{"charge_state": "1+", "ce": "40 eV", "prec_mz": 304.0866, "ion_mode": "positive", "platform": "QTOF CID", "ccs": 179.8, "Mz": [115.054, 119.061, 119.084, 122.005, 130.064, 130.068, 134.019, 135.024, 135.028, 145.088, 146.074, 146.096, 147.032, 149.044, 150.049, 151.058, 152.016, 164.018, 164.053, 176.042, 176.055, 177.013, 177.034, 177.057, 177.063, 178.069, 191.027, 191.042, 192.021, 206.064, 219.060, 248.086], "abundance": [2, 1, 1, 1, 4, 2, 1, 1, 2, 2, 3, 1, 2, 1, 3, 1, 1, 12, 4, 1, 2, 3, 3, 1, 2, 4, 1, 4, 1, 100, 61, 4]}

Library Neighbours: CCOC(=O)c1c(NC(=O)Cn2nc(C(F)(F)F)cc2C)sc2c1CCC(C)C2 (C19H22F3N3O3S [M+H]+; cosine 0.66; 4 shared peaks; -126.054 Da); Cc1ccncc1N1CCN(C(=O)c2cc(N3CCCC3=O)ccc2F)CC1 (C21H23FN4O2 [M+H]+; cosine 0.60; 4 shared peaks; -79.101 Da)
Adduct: [M+H-NH3]+
Candidate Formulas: C13H16N6O2S (+1.0 ppm), C10H17FN6O3S (-2.5 ppm), C16H18FN2O2P (-9.7 ppm); 64 CHNOPSFCl formulas within 10 ppm
Formula: C13H16N6O2S
Fragments: 219.060 C11H11N2OS+; 206.064 C11H12NOS+; 178.069 C10H12NS+; 164.053 C9H10NS+; 164.018 C8H6NOS+
Smiles: CC1CCc2c(sc(NC(=O)Cn3cnnn3)c2C(N)=O)C1
Name: 6-methyl-2-[2-(1H-1,2,3,4-tetrazol-1-yl)acetamido]-4,5,6,7-tetrahydro-1-benzothiophene-3-carboxamide
